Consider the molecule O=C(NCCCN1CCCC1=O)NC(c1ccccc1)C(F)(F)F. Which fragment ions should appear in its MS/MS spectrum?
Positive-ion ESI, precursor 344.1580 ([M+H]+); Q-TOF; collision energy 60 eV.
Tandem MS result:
strong (>30%): 98.060
medium (5-30%): 69.034 70.065 109.045 126.092 159.042
weak (<5%): 68.049
Collision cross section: 178.7
